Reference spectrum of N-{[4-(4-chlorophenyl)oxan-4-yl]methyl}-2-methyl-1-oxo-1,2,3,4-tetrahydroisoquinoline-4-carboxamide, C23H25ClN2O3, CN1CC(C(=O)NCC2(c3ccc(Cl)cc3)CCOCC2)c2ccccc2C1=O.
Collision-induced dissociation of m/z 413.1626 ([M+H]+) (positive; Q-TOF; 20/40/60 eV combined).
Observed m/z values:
# major
413.1634 [C23H26ClN2O3+]; 370.1218 [C21H21ClNO3+]
# moderate
162.0558 [C9H8NO2+]; 191.0631 [C12H12Cl+]; 134.0610 [C8H8NO+]; 125.0161 [C7H6Cl+]; 163.0317 [C10H8Cl+]; 160.0768 [C10H10NO+]; 145.0292 [C9H5O2+]; 146.0609 [C9H8NO+]
# minor
228.1024 [C14H14NO2+]; 128.0592 [C5H8N2O2+]; 156.0940 [C12H12+]; 116.0515 [C8H6N+]; 165.0473 [C10H10Cl+]; 258.1136 [C15H16NO3+]
